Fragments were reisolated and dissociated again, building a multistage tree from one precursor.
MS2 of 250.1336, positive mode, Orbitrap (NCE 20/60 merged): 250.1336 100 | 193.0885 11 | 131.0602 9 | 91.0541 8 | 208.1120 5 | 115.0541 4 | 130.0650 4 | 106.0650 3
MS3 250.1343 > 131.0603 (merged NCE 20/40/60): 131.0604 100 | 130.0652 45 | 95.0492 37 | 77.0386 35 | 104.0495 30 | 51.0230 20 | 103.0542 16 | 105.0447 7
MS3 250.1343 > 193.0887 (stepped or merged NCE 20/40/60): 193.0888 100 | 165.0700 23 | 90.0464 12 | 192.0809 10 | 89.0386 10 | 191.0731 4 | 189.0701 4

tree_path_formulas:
C16H16N3+ -(C8H9N)-> C8H7N2+
C16H16N3+ -(C2H5N2)-> C14H11N+
Adduct	[M+H]+
Formula	C16H15N3
Class	Benzazepines / Dibenzazepines
Name	epinastine
Smiles	NC1=NCC2c3ccccc3Cc3ccccc3N12
